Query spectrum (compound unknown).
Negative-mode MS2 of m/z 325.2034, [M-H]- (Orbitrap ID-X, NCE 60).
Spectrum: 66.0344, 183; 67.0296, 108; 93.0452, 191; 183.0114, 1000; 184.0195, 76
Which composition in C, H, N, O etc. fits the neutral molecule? C19H26N4O. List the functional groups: amide, tertiary amine, benzene ring, piperidine, pyrazole. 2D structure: Cc1cccc(C)c1NC(=O)c1cnn(CCN2CCCCC2)c1.
